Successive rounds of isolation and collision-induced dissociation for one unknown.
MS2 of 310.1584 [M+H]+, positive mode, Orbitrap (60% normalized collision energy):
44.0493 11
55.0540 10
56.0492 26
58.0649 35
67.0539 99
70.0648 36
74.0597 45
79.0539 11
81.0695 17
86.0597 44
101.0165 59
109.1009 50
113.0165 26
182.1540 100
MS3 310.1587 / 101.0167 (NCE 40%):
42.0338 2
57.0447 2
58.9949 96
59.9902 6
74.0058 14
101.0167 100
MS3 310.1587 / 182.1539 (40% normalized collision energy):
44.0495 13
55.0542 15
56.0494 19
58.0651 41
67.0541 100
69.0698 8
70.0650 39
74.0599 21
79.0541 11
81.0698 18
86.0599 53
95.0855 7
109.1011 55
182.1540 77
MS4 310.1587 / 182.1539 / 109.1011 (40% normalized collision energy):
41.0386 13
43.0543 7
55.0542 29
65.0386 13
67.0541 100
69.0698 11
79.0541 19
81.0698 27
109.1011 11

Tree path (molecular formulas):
C15H24N3O2S+, minus C12H19NO2 gives C3H5N2S+
C15H24N3O2S+, minus C4H4N2OS gives C11H20NO+, minus C3H7NO gives C8H13+
formula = C15H23N3O2S
smiles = O=C(CN1CCOC2(CCCCCC2)C1)Nc1nccs1
